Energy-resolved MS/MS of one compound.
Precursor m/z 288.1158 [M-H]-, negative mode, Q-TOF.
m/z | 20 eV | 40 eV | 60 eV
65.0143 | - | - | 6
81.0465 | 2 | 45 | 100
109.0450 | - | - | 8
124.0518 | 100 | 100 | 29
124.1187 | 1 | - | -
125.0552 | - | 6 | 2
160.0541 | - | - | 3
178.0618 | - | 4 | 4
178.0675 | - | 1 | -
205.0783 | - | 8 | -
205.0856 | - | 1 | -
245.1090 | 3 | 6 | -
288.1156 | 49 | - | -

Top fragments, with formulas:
124.0518 C5H6N3O-
Composition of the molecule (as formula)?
C15H16FN3O2
Structure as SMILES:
Cc1cc(NC(=O)C(C)Cc2cccc(F)c2)nc(=O)[nH]1
